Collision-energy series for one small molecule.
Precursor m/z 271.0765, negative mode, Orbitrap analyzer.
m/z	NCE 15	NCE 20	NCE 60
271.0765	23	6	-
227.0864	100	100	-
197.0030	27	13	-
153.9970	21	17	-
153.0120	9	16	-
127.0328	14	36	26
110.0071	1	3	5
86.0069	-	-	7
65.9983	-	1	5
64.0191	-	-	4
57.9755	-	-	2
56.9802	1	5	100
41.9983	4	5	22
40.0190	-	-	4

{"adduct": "[M-H]-", "fragments": "227.0864 C10H15N2O2S-, 197.0030 C7H5N2O3S-, 153.9970 C6H4NO2S-, 153.0120 C6H5N2OS-, 127.0328 C5H7N2S-, 41.9983 CNO-", "formula": "C11H16N2O4S", "name": "2-(2-((tert-Butoxycarbonyl)amino)ethyl)thiazole-4-carboxylic acid", "smiles": "CC(C)(C)OC(=O)NCCc1nc(C(=O)O)cs1"}
